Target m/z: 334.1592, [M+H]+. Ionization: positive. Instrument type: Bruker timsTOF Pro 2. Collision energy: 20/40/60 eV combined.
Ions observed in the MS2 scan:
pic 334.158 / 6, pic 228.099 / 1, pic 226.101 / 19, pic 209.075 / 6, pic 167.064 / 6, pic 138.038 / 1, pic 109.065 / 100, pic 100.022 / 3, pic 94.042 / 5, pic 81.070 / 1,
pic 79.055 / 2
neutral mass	333.1511
candidate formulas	C17H23N3O2S (+2.5 ppm), C10H26ClFN5O2P (+6.8 ppm), C8H22F2N7O3P (+8.8 ppm); 48 CHNOPSFCl formulas within 10 ppm
formula	C17H23N3O2S
fragments	226.101 C10H16N3OS+, 209.075 C10H13N2OS+, 167.064 C8H11N2S+, 109.065 C7H9O+
smiles	CCc1ccc(CN2CCC(NC(C)=O)(c3nc(C)cs3)C2)o1
